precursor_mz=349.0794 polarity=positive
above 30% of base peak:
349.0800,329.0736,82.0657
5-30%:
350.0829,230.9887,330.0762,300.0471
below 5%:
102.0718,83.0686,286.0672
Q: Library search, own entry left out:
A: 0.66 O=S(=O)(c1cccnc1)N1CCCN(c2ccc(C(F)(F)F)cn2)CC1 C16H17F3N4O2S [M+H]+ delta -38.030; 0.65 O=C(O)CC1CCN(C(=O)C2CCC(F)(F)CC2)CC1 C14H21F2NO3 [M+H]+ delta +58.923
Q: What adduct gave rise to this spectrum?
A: [M+H]+
Q: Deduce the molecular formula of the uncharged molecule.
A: C14H18ClFN2O3S
Q: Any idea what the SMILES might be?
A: CCS(=O)(=O)c1ccc(Cl)c(C(=O)NC2CCNCC2F)c1
Q: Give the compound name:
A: 2-chloro-5-(ethanesulfonyl)-N-(3-fluoropiperidin-4-yl)benzamide
Q: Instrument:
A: Bruker timsTOF Pro 2
Q: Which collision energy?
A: 20 eV
Q: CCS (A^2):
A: 185.2
